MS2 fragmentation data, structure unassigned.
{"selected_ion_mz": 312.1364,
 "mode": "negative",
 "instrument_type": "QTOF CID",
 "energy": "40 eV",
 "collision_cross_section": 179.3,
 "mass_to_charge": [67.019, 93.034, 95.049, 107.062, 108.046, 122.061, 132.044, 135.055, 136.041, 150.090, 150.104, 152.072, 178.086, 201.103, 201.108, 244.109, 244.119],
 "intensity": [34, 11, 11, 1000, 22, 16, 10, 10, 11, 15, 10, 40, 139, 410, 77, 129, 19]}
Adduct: [M-H]-
Formula: C17H19N3O3
Groups: amide; pyridine; piperidine; furan
Smiles: Cc1cc(NC(=O)C2CCCCN2C(=O)c2ccco2)ccn1
